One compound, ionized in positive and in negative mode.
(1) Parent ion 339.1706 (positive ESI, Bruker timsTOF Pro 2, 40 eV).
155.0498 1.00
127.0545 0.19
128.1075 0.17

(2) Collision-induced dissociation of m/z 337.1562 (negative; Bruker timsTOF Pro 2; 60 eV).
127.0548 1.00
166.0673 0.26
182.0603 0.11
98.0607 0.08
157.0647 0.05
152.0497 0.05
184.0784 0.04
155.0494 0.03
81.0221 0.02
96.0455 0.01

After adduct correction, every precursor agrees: 338.1633 from 339.1706 as [M+H]+, 338.1635 from 337.1562 as [M-H]-.
1. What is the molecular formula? C20H22N2O3
2. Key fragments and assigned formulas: from the [M-H]- precursor, 182.0603 C12H8NO-; 166.0673 C12H8N-; 157.0647 C11H9O-; 127.0548 C10H7-; 98.0607 C5H8NO-
3. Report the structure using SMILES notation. O=C(NCC(=O)N1CCOCC12CCC2)c1ccc2ccccc2c1
